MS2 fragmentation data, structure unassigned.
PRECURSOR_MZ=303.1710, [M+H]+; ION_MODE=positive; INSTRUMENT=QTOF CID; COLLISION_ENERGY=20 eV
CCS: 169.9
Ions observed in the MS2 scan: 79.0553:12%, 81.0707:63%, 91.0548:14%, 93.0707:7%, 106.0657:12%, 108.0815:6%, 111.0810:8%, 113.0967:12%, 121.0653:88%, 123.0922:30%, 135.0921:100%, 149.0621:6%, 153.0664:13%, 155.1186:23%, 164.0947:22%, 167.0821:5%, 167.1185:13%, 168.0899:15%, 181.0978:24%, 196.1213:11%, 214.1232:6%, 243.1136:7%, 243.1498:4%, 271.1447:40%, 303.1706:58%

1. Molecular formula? C17H22N2O3
2. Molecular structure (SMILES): COCC1(c2noc(COc3ccccc3C)n2)CCCC1
